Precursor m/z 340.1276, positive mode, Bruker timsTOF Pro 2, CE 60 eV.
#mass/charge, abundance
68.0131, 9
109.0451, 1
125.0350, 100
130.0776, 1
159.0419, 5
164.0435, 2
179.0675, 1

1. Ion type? [M+H]+
2. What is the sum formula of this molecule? C16H16F3N3O2
3. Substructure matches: amide, phenol, benzene ring, pyrazole, trifluoromethyl
4. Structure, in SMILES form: Cn1nc(C(=O)N2CC(Cc3cccc(C(F)(F)F)c3)C2)cc1O
